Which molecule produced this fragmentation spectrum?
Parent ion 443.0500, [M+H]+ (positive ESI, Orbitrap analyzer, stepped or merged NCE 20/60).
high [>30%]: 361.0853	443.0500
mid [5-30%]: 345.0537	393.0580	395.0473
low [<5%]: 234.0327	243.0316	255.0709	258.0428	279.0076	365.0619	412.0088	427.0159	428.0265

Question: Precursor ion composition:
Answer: C21H17Cl2N4OS+
Question: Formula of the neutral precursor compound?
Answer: C21H16Cl2N4OS
Question: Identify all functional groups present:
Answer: aniline nitrogen, thioether, benzene ring, pyridine, pyrimidine, aryl chloride
Question: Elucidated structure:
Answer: CSc1cccc(Nc2ncc3cc(-c4c(Cl)cccc4Cl)c(=O)n(C)c3n2)c1
